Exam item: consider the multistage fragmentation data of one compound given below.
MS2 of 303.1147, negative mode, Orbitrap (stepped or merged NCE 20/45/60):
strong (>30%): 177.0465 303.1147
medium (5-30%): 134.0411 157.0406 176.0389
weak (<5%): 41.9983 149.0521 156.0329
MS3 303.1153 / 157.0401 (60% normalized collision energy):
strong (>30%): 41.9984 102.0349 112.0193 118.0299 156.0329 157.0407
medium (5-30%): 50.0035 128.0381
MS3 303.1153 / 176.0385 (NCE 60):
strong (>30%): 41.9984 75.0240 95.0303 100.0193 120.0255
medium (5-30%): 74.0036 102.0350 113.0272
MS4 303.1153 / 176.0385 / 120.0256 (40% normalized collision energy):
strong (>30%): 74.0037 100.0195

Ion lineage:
C16H16FN2O3-, minus C7H11FO2 gives C9H5N2O-
C16H16FN2O3-, minus C4H12FO3 gives C12H4N2-
Adduct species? [M-H]-. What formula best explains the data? C16H17FN2O3. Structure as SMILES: CC1CC(C(=O)Nc2nc(-c3ccccc3F)co2)CCO1.
